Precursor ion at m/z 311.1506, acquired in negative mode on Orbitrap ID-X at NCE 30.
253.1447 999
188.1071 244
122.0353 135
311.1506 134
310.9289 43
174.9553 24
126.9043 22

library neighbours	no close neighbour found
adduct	[M-H]-
neutral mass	312.1586
candidate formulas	C12H21ClN8 (+0.3 ppm), C17H28OS2 (-0.9 ppm), C16H24O6 (+1.9 ppm), C17H20N4O2 (-2.4 ppm), C10H25FN6S2 (+4.0 ppm); 16 CHNOPSFCl formulas within 5 ppm
formula	C17H20N4O2
fragments	253.1447 C15H17N4-, 122.0353 C5H4N3O-
rdbe	10
smiles	CC(C)Cn1ccc2c(OCC(=O)Nc3ccn[nH]3)cccc21
